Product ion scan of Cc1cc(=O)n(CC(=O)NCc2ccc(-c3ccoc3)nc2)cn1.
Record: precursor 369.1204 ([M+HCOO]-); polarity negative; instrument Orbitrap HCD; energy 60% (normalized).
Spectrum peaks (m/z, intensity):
LARGE: [109.0400,123.0556]
MEDIUM: [41.9980,44.9976,81.0451,83.0244,93.0451]
SMALL: [96.0447]
